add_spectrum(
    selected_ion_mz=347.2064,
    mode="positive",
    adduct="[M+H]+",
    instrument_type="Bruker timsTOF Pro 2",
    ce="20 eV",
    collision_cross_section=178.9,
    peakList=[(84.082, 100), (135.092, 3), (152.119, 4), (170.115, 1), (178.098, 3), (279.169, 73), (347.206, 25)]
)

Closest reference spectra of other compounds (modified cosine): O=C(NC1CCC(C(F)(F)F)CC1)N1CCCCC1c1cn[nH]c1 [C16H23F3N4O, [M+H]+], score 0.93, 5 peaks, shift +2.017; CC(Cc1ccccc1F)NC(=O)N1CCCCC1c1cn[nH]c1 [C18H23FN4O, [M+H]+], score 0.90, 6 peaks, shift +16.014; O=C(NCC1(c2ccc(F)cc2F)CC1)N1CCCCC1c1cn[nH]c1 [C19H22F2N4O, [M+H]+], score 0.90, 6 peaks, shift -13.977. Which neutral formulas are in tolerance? C14H30F3N2O2P (-1.7 ppm), C15H30ClF3N2O (-2.2 ppm), C16H25F3N4O (+3.1 ppm), C15H27FN4O4 (-7.3 ppm), C9H22F4N10 (+7.6 ppm); 30 CHNOPSFCl formulas within 10 ppm. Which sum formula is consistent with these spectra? C16H25F3N4O. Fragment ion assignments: 279.169 C13H22F3N2O+; 84.082 C5H10N+. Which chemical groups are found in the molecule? urea; piperidine; pyrazole; trifluoromethyl. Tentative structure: CC(C)(C)CC(NC(=O)N1CCCCC1c1cn[nH]c1)C(F)(F)F.
